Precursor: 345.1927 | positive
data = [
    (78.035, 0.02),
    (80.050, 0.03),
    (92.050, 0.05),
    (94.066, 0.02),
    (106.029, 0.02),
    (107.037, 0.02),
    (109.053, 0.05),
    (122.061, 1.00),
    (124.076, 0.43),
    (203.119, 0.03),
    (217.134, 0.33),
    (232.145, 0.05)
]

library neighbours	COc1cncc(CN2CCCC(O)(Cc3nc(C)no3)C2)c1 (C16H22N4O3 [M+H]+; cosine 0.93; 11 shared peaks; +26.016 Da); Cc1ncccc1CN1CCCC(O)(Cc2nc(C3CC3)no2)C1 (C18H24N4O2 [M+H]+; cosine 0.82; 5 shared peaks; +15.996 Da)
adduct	[M+H]+
neutral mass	344.1848
candidate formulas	C10H26ClFN8O2 (+0.9 ppm), C17H32Cl2F2 (+1.5 ppm), C18H24N4O3 (+1.7 ppm), C16H23F3N4O (+8.8 ppm); 43 CHNOPSFCl formulas within 10 ppm
formula	C18H24N4O3
fragments	217.134 C13H17N2O+, 124.076 C7H10NO+, 122.061 C7H8NO+, 92.050 C6H6N+
smiles	COc1cncc(CN2CCCC(O)(Cc3nc(C4CC4)no3)C2)c1
instrument	Bruker timsTOF Pro 2
collision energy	40 eV
ccs	182.2
